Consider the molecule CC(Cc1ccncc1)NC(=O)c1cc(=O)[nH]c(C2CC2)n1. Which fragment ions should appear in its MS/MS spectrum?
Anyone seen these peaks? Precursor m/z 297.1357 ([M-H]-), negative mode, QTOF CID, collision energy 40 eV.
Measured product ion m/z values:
mz,intensity
66.034,32
92.050,279
135.057,999
178.061,152
204.078,151
Ion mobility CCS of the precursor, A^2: 180.0
